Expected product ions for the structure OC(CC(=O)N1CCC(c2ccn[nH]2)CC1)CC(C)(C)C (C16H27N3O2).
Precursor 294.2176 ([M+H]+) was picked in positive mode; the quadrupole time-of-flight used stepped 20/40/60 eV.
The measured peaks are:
| 80.0502 | 0.027 |
| 81.0453 | 0.111 |
| 83.0860 | 0.036 |
| 95.0609 | 0.115 |
| 97.1016 | 0.028 |
| 107.0610 | 0.049 |
| 109.0766 | 0.047 |
| 123.0919 | 0.037 |
| 135.0920 | 0.237 |
| 150.1029 | 0.278 |
| 152.1184 | 0.974 |
| 178.0979 | 0.242 |
| 194.1293 | 0.036 |
| 220.1448 | 0.081 |
| 276.2074 | 1.000 |
| 294.2177 | 0.591 |
